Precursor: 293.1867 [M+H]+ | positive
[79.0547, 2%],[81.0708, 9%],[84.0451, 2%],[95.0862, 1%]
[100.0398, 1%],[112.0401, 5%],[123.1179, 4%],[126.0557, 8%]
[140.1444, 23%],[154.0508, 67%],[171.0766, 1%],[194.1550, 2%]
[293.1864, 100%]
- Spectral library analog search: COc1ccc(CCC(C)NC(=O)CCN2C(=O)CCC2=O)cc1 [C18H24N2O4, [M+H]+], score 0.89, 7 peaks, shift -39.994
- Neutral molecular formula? C16H24N2O3
- Assign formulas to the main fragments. 154.0508 C7H8NO3+; 140.1444 C9H18N+; 81.0708 C6H9+
- For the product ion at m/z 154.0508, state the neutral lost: C9H17N
- Substructure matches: amide, imide, pyrrolidine
- Candidate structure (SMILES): C(=O)(CCN1C(=O)CCC1=O)N1CCCC1C1CCCC1
- Instrument: Bruker timsTOF Pro 2
- Energy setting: 20/40/60 eV combined
- Collision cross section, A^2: 171.7
